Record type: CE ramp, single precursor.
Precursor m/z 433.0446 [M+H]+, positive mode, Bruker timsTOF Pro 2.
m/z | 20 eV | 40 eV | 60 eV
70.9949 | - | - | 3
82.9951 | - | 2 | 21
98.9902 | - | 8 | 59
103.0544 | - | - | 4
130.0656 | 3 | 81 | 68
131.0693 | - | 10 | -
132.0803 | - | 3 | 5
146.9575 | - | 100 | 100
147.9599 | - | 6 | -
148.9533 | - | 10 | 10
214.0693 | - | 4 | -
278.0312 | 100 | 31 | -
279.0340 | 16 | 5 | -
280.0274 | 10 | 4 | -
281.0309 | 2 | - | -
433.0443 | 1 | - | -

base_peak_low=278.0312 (C13H12NO2S2+); base_peak_high=146.9575 (C4H3O2S2+)
What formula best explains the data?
C20H17ClN2O3S2
SMILES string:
O=C(Nc1ccccc1Cl)C1Cc2ccccc2CN1S(=O)(=O)c1cccs1
